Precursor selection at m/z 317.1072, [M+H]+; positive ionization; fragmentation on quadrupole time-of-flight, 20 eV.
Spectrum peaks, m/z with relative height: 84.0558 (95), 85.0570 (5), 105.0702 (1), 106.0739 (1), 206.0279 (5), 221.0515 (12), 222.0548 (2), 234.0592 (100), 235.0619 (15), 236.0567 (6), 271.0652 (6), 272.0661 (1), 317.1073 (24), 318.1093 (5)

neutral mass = 316.0994
precursor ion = C15H17N4O2S+
fragments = 271.0652 C13H11N4OS+, 234.0592 C12H12NO2S+, 206.0279 C10H8NO2S+, 84.0558 C3H6N3+
neutral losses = C2H6O (ethanol) to 271.0652
formula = C15H16N4O2S
rdbe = 10
groups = ester, aniline nitrogen, benzene ring, thiophene
smiles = CCOC(=O)c1cc2cc(NCc3ncnn3C)ccc2s1
